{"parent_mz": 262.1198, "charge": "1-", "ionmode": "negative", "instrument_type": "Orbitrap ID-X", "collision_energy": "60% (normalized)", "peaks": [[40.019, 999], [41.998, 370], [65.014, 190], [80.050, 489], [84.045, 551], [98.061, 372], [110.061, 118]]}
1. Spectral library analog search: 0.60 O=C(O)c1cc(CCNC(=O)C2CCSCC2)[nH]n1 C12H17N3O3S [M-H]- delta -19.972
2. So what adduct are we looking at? [M-H]-
3. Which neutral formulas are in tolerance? C13H17N3O3 (+0.3 ppm), C11H19F2N3S (+1.1 ppm), C8H18ClN7O (+3.6 ppm); 5 CHNOPSFCl formulas within 5 ppm
4. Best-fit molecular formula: C13H17N3O3
5. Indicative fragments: 41.998 = cyanate
6. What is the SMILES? O=C(O)c1cc(C2CCN(C(=O)C3CC3)CC2)[nH]n1
